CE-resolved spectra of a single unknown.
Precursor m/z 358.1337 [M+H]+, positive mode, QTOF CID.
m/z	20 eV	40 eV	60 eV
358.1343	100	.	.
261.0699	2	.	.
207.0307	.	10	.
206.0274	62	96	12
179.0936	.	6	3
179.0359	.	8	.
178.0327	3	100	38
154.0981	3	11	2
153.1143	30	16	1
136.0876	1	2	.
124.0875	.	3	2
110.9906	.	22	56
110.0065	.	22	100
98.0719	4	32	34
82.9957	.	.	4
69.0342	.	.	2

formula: C17H19N5O2S
smiles: n1c(C)nn(C2CN(C(=O)Cc3nc(-c4ccsc4)oc3C)C2)c1C
